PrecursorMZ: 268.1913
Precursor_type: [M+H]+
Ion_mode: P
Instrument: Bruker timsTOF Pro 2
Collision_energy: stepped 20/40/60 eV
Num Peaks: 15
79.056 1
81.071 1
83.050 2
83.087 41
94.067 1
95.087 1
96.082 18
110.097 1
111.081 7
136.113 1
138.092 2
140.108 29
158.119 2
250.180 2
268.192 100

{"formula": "C15H25NO3", "smiles": "CCC1(C(=O)N2CCCC(CCC(=O)O)C2)CCC1"}
